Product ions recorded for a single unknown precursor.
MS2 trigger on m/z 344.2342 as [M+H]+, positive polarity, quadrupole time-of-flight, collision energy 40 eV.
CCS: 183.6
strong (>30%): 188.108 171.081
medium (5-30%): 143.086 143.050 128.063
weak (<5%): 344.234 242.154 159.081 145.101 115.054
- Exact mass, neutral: 343.2260
- What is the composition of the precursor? C20H30N3O2+
- List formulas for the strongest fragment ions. 188.108 C12H14NO+; 171.081 C12H11O+; 143.050 C10H7O+
- Fragment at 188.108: C12H14NO+
- Proposed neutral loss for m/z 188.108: C8H16N2O
- What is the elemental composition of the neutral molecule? C20H29N3O2
- Rings/DBs: 8
- Groups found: amide; primary amine; secondary amine; benzene ring; morpholine
- Resolved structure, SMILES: CC1(C)CN(C(=O)c2ccc3c(c2)C(CN)CCC3)CC2(CNC2)O1
